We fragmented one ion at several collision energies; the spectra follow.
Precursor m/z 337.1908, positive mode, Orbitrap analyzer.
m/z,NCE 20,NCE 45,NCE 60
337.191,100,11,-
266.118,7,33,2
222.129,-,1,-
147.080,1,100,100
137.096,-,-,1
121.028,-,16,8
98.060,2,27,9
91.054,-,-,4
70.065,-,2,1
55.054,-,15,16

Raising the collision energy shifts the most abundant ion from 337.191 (C21H25N2O2+) to 147.080 (C10H11O+).
Adduct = [M+H]+
Fragments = 266.118 C17H16NO2+; 147.080 C10H11O+; 98.060 C5H8NO+; 55.054 C4H7+
Formula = C21H24N2O2
Name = 4-isopropyl-N-[4-(1-pyrrolidinylcarbonyl)phenyl]benzamide
Smiles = CC(C)c1ccc(C(=O)Nc2ccc(C(=O)N3CCCC3)cc2)cc1
